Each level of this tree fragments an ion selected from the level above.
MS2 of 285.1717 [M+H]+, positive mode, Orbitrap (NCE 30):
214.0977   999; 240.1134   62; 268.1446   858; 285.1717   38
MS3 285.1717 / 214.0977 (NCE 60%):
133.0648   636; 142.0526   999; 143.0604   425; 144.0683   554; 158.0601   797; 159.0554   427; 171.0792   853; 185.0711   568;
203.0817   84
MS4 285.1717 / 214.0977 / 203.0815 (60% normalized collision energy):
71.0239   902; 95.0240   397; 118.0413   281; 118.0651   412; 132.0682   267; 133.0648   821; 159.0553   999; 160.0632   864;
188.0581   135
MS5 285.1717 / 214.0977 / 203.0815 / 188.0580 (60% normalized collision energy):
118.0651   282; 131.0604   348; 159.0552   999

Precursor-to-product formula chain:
C16H21N4O+, minus C4H9N gives C12H12N3O+
- Molecular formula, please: C16H20N4O
- Name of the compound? 1-[4-(4-methoxyphenyl)pyrimidin-2-yl]piperidin-4-amine
- SMILES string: C1(N)CCN(c2nccc(-c3ccc(OC)cc3)n2)CC1
